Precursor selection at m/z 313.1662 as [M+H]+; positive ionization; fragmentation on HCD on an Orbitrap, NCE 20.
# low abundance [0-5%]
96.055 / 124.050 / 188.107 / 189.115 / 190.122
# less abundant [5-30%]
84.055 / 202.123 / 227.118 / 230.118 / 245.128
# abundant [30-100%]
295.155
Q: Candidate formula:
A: C17H20N4O2
Q: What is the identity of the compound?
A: 2-((1-isobutyl-1H-indol-4-yl)oxy)-N-(1H-pyrazol-3-yl)acetamide
Q: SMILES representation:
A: CC(C)Cn1ccc2c(OCC(=O)Nc3ccn[nH]3)cccc21
